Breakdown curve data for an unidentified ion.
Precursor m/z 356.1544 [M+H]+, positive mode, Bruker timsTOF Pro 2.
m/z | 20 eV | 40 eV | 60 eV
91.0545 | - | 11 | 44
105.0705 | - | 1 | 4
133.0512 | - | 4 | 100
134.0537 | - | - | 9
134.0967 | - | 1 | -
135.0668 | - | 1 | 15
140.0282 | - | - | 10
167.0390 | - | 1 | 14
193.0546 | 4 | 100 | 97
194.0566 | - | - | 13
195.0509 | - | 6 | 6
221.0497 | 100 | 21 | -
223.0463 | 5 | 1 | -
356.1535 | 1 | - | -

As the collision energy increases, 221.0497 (C9H9N4OS+) gives way to 133.0512 (C6H5N4+) as the dominant ion.
Annotate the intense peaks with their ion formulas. 221.0497 C9H9N4OS+; 193.0546 C8H9N4S+; 167.0390 C6H7N4S+; 135.0668 C6H7N4+; 133.0512 C6H5N4+; 91.0545 C7H7+
Molecular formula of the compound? C18H21N5OS
Structure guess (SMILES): c1nc(SC(C)C(=O)N(CC)Cc2ccccc2)c2cnn(C)c2n1
Which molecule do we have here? N-benzyl-N-ethyl-2-({1-methyl-1H-pyrazolo[3,4-d]pyrimidin-4-yl}sulfanyl)propanamide
